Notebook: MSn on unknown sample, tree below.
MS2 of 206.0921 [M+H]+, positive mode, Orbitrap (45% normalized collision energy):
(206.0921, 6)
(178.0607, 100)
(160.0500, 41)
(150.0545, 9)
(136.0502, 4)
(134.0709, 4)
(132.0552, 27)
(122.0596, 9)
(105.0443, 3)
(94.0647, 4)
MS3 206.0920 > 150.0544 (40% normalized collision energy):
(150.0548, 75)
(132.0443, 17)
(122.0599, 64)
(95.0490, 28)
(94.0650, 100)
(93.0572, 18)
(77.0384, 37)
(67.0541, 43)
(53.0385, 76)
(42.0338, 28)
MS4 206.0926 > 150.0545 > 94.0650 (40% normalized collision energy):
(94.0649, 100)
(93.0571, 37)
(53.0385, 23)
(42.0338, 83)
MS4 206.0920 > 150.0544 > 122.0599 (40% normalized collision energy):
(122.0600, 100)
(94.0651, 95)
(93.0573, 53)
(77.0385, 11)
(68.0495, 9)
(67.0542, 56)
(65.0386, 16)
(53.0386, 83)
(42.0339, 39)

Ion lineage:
C10H12N3O2+ -(C2H4N2)-> C8H8NO2+ -(C2O2)-> C6H8N+
C10H12N3O2+ -(C2H4N2)-> C8H8NO2+ -(CO)-> C7H8NO+
Neutral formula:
C10H11N3O2
Any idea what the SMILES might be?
CCn1ncc2cc(C(=O)O)c(C)nc21
